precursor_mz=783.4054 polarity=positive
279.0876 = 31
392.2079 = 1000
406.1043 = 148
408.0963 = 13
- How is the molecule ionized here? [2M+H]+
- What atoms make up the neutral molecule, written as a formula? C22H25N5O2
- Interpreted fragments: 392.2079 C22H26N5O2+; 279.0876 C15H11N4O2+
- RDB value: 13
- Translate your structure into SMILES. CN(C(=O)c1ccccc1C(=O)NCc1nnc2ccccn12)C1CCCCC1
- Which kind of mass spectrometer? Bruker timsTOF Pro 2
- Which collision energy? 20 eV
- Collision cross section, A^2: 269.9
